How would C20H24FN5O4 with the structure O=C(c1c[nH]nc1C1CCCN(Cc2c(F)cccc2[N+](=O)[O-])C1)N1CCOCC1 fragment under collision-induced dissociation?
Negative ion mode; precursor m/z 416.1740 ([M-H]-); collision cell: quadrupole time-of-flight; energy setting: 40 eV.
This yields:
m_z = [291.145, 263.151, 261.136, 206.092, 194.094, 194.090, 150.105, 125.032]
relInt = [21, 100, 4, 3, 3, 2, 6, 2]
ann = ["", "C13H19N4O2-", "C13H17N4O2-", "C10H12N3O2-", "C9H12N3O2-", "", "", ""]
CCS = 206.1
